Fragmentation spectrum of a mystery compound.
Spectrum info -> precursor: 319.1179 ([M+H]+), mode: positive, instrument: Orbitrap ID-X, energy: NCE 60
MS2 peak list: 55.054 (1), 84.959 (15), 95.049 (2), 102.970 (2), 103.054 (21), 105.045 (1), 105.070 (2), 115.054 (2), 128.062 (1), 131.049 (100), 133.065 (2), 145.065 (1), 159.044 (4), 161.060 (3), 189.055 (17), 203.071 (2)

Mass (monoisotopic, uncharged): 318.1103
Neutral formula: C17H18O6
Rings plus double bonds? 9
Assigned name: Hainanmurpanin
Give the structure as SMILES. COc1ccc2ccc(=O)oc2c1C(OC(C)=O)C(=O)C(C)C
